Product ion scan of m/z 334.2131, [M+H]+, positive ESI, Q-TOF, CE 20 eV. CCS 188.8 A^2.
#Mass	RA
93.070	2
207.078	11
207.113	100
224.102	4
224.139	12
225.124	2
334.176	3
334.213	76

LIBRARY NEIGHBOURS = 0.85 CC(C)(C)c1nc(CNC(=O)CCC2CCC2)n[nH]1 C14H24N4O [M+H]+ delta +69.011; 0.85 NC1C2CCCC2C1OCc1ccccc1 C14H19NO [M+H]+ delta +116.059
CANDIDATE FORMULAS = C18H27N3O3 (+1.7 ppm), C13H27F4N3O2 (+5.7 ppm), C16H24FN7 (-5.7 ppm), C15H31N3O3S (-8.4 ppm); 18 CHNOPSFCl formulas within 10 ppm
FORMULA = C18H27N3O3
FRAGMENTS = 224.139 C11H18N3O2+, 207.113 C11H15N2O2+
SMILES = O=C(NC1CC2(CC(O)C2)C1)c1nn(CC)c2c1CC(C)OC2C
